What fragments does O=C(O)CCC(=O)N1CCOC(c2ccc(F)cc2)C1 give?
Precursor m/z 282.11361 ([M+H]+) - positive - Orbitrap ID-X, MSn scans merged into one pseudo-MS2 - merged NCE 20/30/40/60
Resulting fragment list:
pk 182.09755 100 C10H13FNO+
pk 264.10294 67 C14H15FNO3+
pk 126.05476 57 C6H8NO2+
pk 44.04941 31 C2H6N+
pk 55.01773 23 C3H3O+
pk 109.04470 20 C7H6F+
pk 282.11368 18 C14H17FNO4+
pk 98.05988 17 C5H8NO+
pk 164.08699 16 C10H11FN+
pk 137.06350 15 C8H8FN+
